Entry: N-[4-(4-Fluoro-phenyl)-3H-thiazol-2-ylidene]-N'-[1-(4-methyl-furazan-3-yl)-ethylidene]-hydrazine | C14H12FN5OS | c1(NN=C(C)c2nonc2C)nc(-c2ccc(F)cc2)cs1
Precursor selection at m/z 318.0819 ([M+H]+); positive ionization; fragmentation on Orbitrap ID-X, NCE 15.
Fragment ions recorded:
318.081=999 = C14H13FN5OS+
193.023=573 = C9H6FN2S+
194.031=338 = C9H7FN2S+
126.066=239 = C5H8N3O+
261.060=223
277.055=41
